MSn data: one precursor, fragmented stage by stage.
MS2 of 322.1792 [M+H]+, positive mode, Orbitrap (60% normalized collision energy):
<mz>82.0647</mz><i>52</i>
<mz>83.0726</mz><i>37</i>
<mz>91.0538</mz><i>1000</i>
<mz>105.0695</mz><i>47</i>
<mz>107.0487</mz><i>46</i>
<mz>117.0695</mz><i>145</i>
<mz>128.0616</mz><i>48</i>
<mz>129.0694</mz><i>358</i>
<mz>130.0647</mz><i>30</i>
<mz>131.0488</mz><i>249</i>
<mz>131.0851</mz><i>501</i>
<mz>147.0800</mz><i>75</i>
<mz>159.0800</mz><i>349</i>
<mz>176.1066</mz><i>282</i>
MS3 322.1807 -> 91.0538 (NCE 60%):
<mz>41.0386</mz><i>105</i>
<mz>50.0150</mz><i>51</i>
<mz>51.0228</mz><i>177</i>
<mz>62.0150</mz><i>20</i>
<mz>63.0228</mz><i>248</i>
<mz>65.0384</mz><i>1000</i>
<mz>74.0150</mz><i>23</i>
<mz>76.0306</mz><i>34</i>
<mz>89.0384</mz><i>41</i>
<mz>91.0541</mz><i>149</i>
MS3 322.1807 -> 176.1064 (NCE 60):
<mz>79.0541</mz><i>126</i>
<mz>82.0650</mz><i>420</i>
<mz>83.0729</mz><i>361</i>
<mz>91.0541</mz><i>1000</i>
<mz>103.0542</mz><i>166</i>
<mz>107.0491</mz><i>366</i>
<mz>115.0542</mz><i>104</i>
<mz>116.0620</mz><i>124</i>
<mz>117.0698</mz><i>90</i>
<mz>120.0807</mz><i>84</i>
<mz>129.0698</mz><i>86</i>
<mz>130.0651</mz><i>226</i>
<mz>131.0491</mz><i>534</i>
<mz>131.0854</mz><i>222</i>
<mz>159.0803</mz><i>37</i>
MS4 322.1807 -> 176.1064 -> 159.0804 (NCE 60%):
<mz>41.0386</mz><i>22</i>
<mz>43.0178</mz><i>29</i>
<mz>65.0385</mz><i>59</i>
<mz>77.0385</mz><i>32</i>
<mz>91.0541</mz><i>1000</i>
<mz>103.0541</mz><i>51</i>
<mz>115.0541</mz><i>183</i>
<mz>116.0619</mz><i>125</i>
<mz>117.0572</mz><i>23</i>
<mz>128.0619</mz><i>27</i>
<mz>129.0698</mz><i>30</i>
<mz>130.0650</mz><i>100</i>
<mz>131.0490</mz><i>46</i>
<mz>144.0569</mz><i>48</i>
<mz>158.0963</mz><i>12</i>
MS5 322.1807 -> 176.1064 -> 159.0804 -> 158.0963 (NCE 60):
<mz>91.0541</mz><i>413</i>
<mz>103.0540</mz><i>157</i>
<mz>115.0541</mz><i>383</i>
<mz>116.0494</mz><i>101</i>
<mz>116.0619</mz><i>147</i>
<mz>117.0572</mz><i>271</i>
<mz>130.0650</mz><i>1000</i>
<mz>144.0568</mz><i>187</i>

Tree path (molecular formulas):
C21H24NO2+ -(C14H17NO2)-> C7H7+
C21H24NO2+ -(C10H10O)-> C11H14NO+ -(H3N)-> C11H11O+
Which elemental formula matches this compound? C21H23NO2. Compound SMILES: O=C(CCCc1ccccc1)NCCCc1cc2ccccc2o1.
